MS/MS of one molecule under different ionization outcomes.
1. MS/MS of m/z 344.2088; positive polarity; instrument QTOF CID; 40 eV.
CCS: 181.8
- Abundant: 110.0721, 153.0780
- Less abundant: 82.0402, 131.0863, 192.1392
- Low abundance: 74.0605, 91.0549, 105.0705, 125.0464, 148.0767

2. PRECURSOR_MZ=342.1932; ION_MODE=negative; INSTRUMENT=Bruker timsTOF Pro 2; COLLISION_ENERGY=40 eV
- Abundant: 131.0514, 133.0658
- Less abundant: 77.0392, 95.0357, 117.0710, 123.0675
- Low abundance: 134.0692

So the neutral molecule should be 343.2015 from 344.2088 as [M+H]+; 343.2005 from 342.1932 as [M-H]-.
What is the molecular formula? C18H25N5O2. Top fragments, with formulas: from the [M+H]+ precursor, 192.1392 C12H18NO+; 153.0780 C6H9N4O+; 131.0863 C10H11+; 110.0721 C5H8N3+; 82.0402 C3H4N3+. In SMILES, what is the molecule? CCn1cnnc1CNC(=O)N1CCOC(CCc2ccccc2)C1. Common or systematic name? N-[(4-ethyl-4H-1,2,4-triazol-3-yl)methyl]-2-(2-phenylethyl)morpholine-4-carboxamide.
